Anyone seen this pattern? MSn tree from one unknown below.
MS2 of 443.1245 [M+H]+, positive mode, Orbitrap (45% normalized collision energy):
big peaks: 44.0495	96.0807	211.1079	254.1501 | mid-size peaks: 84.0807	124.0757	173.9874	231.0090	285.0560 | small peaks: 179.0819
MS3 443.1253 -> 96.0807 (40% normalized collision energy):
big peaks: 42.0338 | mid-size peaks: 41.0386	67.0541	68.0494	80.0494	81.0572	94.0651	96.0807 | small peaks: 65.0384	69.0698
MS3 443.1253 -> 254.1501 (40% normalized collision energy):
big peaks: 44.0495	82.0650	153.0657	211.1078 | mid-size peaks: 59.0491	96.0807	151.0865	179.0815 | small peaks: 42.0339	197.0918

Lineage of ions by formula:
C19H25Cl2N4O4+ -(C13H15Cl2N3O4)-> C6H10N+
C19H25Cl2N4O4+ -(C7H5Cl2NO)-> C12H20N3O3+
Question: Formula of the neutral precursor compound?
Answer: C19H24Cl2N4O4
Question: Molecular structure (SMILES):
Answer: COCCN1C(=O)CN(C2CCN(CC(=O)Nc3ccc(Cl)c(Cl)c3)CC2)C1=O
